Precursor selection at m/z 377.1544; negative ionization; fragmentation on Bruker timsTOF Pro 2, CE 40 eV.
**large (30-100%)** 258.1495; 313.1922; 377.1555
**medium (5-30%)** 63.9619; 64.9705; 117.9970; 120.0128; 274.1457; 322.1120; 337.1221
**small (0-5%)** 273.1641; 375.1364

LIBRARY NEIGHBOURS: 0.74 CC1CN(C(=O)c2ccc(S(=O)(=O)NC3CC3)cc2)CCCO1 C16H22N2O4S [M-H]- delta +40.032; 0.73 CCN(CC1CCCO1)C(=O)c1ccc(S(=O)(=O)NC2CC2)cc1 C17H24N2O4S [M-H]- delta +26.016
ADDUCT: [M-H]-
FORMULA: C19H26N2O4S
SMILES: C=CCNS(=O)(=O)c1cccc(C(=O)N2CCC(C3CCCO3)CC2)c1
